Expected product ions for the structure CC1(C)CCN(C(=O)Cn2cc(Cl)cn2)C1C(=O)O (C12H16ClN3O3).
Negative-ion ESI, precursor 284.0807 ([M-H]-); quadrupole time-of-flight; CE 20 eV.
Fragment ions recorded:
strong: m/z 284.0818 [C12H15ClN3O3-], 240.0915 [C11H15ClN3O-]
medium: m/z 213.0802 [C10H14ClN2O-], 142.0870 [C7H12NO2-], 100.9912 [C3H2ClN2-]
weak: m/z 114.9825, 112.9903 [C4H2ClN2-]
